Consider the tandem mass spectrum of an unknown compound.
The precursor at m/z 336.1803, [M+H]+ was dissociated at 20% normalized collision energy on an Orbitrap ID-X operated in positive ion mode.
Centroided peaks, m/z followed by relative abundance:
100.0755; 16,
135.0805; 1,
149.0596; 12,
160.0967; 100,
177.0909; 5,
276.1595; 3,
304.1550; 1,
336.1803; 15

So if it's [M+H]+, the molecule itself is 336.1803 - 1.0073 = 335.1730 Da.
14 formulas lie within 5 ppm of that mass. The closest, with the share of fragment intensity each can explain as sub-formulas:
C18H25NO5 -0.7 ppm, 99%
C12H26N5O4P +2.3 ppm, 87%
C11H25N7O3S -2.8 ppm, 88%
The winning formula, C18H25NO5, shows a -0.7 ppm deviation and RDBE 7.
Diagnostic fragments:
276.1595 C16H22NO3+, loss of C2H4O2
177.0909 C11H13O2+, loss of C7H13NO3
160.0967 C7H14NO3+, loss of C11H12O2
149.0596 C9H9O2+, loss of C9H17NO3
100.0755 C5H10NO+, loss of C13H16O4
Compound: CCOc1ccccc1CCC(=O)N1CC(OC)CC1C(=O)OC; Formula: C18H25NO5
